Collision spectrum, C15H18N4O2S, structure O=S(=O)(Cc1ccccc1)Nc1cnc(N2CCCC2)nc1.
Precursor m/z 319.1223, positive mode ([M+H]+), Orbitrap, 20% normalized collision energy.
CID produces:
319.1224	100
255.1607	7
211.0651	3
164.1058	34
